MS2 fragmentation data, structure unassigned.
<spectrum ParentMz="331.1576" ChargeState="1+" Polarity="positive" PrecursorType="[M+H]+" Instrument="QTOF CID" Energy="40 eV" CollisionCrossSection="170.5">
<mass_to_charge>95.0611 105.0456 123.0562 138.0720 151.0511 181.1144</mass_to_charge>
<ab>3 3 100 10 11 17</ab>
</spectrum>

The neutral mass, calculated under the [M+H]+ assumption, is 331.1576 - 1.0073 = 330.1503 Da.
Q: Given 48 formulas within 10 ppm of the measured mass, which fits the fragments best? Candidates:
C14H20F2N4O3 -0.1 ppm, 100%
C10H19FN10S +1.3 ppm, 100%
C17H19FN4O2 +3.4 ppm, 100%
The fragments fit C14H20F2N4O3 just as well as C17H19FN4O2, but the true formula is C17H19FN4O2 (+3.4 ppm, RDBE 10).
Major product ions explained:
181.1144 C10H14FN2+, loss of C7H6N2O2
151.0511 C7H7N2O2+, loss of C10H13FN2
138.0720 C8H9FN+, loss of C9H11N3O2
Fragment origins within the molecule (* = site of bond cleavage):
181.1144 *N1CCN(c2ccccc2F)CC1
151.0511 *C(=O)Cn1nc(C)ccc1=O
Best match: n1(CC(=O)N2CCN(c3ccccc3F)CC2)nc(C)ccc1=O [C17H19FN4O2]
